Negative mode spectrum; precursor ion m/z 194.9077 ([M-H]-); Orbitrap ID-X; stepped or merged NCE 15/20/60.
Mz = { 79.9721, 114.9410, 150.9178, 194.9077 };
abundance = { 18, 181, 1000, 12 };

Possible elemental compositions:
C4H2ClO3PS (-0.5 ppm), C5H2Cl2O2S (-1.4 ppm)
Chemical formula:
C5H2Cl2O2S
Top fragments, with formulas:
150.9178 C4HCl2S-, 114.9410 C4ClS-
Which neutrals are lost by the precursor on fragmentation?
CO2 (carbon dioxide) to 150.9178
Superclass/class:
Organoheterocyclic compounds > Thiophenes > Thiophene carboxylic acids and derivatives
Structure, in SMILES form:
O=C(O)c1cc(Cl)c(Cl)s1
